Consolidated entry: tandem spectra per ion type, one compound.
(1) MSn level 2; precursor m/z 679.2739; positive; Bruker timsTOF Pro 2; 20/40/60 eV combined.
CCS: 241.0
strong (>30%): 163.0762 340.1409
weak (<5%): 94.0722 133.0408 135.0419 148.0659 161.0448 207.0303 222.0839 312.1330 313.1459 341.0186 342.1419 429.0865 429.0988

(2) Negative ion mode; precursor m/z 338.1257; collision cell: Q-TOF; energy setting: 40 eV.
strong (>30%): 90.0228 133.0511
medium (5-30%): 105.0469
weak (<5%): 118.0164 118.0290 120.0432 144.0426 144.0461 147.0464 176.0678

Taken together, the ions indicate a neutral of 339.1333 from 679.2739 as [2M+H]+, 339.1330 from 338.1257 as [M-H]-.
Which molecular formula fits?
C17H17N5O3
Main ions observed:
from the [M-H]- precursor, 133.0511 C6H5N4-
SMILES:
Cn1nnc2cc(C(=O)NCc3ccc4c(c3)OCCCO4)cnc21
Name:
N-[(3,4-dihydro-2H-1,5-benzodioxepin-7-yl)methyl]-3-methyl-3H-[1,2,3]triazolo[4,5-b]pyridine-6-carboxamide
